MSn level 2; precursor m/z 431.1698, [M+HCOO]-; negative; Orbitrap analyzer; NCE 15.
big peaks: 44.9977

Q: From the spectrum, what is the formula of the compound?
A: C22H26O6
Q: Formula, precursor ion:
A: C23H27O8-
Q: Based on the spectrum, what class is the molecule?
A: Organoheterocyclic compounds / Isocoumarans
Q: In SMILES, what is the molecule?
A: CCc1ccc(Cc2ccc3c(c2)C2(OC3)OC(CO)C(O)C(O)C2O)cc1
Q: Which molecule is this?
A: Tofogliflozin
